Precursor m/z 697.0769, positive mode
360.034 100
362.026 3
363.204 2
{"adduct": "[2M+Na]+", "formula": "C15H15NO4S2", "fragments": "360.034 C15H15NNaO4S2+", "instrument": "Bruker timsTOF Pro 2", "collision_energy": "20 eV", "ccs": "255.8"}
